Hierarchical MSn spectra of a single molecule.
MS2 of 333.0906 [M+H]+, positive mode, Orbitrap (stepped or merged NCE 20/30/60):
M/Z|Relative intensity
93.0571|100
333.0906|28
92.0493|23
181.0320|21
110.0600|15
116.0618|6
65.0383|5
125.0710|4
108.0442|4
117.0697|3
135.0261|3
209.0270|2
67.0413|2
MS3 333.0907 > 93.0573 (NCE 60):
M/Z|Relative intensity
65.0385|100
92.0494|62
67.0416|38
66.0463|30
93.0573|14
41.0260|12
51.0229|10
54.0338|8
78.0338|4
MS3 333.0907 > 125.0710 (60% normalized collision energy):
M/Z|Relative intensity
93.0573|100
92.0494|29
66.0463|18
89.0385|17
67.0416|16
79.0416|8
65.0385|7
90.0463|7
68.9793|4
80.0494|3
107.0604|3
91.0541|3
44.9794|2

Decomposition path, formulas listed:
C16H17N2O4S+ -(C10H10NO4S)-> C6H7N+
C16H17N2O4S+ -(C10H8O3S)-> C6H9N2O+
Composition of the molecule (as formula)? C16H16N2O4S
Structure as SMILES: N(OCc1cccnc1)C(=O)C1CCS(=O)(=O)c2ccccc21
